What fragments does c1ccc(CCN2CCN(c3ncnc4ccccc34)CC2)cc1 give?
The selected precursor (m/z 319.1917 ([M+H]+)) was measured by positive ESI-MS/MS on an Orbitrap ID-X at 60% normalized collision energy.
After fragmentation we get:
M/Z | 44.0493 | 105.0695 | 129.0444 | 131.0601 | 145.0758 | 172.0868 | 198.1025 | 227.1293
rel_int | 102 | 397 | 43 | 398 | 303 | 999 | 75 | 68
